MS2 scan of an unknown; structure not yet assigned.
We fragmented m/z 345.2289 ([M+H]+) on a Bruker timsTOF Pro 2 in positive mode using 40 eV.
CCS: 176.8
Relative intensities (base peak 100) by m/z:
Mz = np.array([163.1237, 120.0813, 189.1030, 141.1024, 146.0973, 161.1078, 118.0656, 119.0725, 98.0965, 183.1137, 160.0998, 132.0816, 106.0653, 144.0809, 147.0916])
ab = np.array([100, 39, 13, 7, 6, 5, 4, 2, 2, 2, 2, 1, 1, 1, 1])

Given [M+H]+, one obtains M = 345.2289 - 1.0073 = 344.2216 Da.
Of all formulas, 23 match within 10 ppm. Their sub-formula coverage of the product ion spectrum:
C19H28N4O2 +1.2 ppm, 98%
C12H25FN10O +5.6 ppm, 90%
C15H24N10 +9.0 ppm, 87%
C12H25FN10O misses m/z 183.1137; C19H28N4O2 gets it as C9H15N2O2+.
Top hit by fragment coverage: C19H28N4O2 [+1.2 ppm, RDBE 8]
Interpreting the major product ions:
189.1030 C11H13N2O+, loss of C8H16N2O
163.1237 C10H15N2+, loss of C9H14N2O2
146.0973 C10H12N+, loss of C9H17N3O2
141.1024 C7H13N2O+, loss of C12H16N2O
120.0813 C8H10N+, loss of C11H19N3O2
Which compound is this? N-[(1-acetylpiperidin-4-yl)methyl]-4-phenylpiperazine-1-carboxamide, C19H28N4O2, SMILES CC(=O)N1CCC(CNC(=O)N2CCN(c3ccccc3)CC2)CC1.
